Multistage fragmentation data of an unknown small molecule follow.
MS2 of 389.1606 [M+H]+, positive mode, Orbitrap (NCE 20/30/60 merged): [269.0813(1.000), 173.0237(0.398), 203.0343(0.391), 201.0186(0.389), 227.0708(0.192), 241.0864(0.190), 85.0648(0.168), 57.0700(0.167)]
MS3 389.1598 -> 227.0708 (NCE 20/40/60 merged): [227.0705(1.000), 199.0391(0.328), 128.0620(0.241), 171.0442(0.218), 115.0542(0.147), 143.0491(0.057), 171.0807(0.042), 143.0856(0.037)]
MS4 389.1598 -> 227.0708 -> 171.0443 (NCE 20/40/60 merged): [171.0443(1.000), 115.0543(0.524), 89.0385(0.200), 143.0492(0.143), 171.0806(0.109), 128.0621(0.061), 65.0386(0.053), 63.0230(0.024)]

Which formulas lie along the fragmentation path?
C21H25O7+ -(C7H14O4)-> C14H11O3+ -(C3H4O)-> C11H7O2+
Question: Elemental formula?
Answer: C21H24O7
Question: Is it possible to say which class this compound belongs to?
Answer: Furanocoumarins
Question: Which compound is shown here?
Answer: Heraclenol 2'-O-isovalerate
Question: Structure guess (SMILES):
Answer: c12ccoc1c(OCC(OC(=O)CC(C)C)C(C)(C)O)c1oc(=O)ccc1c2
